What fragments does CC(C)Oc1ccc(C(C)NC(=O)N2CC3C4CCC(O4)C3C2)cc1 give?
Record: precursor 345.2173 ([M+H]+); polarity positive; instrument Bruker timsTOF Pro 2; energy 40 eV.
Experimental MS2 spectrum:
```text
peak_mz=77.0392, I=36, annotation=C6H5+
peak_mz=79.0550, I=32, annotation=C6H7+
peak_mz=91.0549, I=28, annotation=C7H7+
peak_mz=93.0707, I=51, annotation=C7H9+
peak_mz=95.0862, I=48, annotation=C7H11+
peak_mz=103.0548, I=42, annotation=C8H7+
peak_mz=121.0653, I=999, annotation=C8H9O+
peak_mz=140.1075, I=47, annotation=C8H14NO+
peak_mz=163.1121, I=31, annotation=C11H15O+
peak_mz=166.0867, I=137, annotation=C9H12NO2+
```
Collision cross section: 192.4
